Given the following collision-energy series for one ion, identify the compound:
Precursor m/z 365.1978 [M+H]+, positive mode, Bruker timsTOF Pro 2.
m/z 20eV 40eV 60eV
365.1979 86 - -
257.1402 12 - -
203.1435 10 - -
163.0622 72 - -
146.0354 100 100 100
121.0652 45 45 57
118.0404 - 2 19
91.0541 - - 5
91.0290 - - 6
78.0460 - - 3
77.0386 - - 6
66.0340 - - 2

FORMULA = C21H24N4O2
SMILES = COc1ccc(C2(CNC(=O)c3cnn4cccnc34)CCCCC2)cc1
